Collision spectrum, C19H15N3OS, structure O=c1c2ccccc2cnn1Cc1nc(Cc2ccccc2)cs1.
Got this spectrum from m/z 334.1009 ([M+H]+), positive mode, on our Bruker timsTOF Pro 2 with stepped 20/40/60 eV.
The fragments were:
**tall** 334.101	188.053	147.027	129.070
**medium** 115.055	128.061
Collision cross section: 172.8
